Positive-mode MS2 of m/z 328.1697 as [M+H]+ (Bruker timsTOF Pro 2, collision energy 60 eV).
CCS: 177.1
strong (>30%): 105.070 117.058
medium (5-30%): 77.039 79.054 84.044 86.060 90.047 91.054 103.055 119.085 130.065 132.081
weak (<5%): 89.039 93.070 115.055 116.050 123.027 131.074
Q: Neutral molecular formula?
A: C15H25N3O3S
Q: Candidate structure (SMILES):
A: Cc1ccc(C(CNS(=O)(=O)N2CCOCC2)N(C)C)cc1
